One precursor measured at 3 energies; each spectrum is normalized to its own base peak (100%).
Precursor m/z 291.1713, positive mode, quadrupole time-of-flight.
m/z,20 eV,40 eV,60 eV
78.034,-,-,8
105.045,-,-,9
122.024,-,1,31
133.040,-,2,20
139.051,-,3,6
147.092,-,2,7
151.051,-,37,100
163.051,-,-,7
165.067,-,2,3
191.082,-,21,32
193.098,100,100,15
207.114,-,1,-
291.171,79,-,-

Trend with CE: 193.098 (C10H13N2O2+) dominant early, 151.051 (C7H7N2O2+) dominant late.
Precursor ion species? [M+H]+
Fragment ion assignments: 193.098 C10H13N2O2+, 191.082 C10H11N2O2+, 151.051 C7H7N2O2+, 133.040 C7H5N2O+, 122.024 C6H4NO2+
MolecularFormula: C16H22N2O3
Name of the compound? (1S,2S)-2-methoxycyclopentyl 6-(pyrrolidin-1-yl)pyridine-3-carboxylate
What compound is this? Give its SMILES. COC1CCCC1OC(=O)c1ccc(N2CCCC2)nc1
